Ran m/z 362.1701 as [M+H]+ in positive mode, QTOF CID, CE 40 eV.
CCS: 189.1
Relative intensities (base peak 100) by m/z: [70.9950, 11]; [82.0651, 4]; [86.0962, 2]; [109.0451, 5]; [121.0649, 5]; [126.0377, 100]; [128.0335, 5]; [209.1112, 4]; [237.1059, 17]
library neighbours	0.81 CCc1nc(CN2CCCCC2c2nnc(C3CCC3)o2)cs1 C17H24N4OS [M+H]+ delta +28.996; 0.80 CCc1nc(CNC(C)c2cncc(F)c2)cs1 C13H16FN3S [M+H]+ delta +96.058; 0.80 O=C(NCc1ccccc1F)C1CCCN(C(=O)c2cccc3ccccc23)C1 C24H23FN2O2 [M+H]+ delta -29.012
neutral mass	361.1624
candidate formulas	C19H24FN3OS (+1.1 ppm), C16H28FN3OS2 (-8.2 ppm), C24H24ClN (+8.6 ppm); 64 CHNOPSFCl formulas within 10 ppm
formula	C19H24FN3OS
fragments	237.1059 C12H17N2OS+; 126.0377 C6H8NS+; 109.0451 C7H6F+
smiles	CCc1nc(CN2CCC(C(=O)NCc3ccc(F)cc3)CC2)cs1
